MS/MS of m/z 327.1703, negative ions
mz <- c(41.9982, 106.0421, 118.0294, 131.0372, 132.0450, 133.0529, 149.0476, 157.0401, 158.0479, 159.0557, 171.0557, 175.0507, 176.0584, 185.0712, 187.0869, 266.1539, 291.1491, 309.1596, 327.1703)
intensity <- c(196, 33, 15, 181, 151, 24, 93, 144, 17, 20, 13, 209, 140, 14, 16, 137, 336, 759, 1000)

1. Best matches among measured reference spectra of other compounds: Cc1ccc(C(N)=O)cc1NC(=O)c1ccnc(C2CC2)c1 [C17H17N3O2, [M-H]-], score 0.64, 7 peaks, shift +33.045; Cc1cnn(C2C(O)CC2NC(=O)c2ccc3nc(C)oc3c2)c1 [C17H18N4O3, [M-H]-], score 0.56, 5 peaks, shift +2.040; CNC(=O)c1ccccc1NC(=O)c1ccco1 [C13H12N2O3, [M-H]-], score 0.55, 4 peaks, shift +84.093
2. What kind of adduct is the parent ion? [M-H]-
3. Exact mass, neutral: 328.1787
4. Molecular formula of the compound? C19H24N2O3
5. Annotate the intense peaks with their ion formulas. 309.1596 C19H21N2O2-, 291.1491 C19H19N2O-, 175.0507 C9H7N2O2-
6. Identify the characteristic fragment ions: 41.9982 = cyanate
7. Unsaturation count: 9
8. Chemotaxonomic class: Benzene and substituted derivatives / Benzoic acids and derivatives
9. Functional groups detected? amide, phenol, alcohol, secondary amine, benzene ring
10. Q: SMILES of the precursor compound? CC(CCc1ccccc1)NCC(O)c1ccc(O)c(C(N)=O)c1
11. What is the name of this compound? labetalol
12. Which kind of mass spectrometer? Orbitrap ID-X, MSn scans merged into one pseudo-MS2
13. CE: merged NCE 20/30/40/60
